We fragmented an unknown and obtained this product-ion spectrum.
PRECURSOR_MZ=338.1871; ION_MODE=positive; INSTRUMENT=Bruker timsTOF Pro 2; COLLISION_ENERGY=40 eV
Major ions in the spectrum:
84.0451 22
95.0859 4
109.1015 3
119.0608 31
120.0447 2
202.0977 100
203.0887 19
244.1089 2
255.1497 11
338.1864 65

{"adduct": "[M+H]+", "formula": "C20H23N3O2", "rdbe": "11", "groups": "amide, benzene ring, pyrimidine", "smiles": "Cc1cc(=O)[nH]c(-c2ccc(NC(=O)CC3CC4CCC3C4)cc2)n1"}
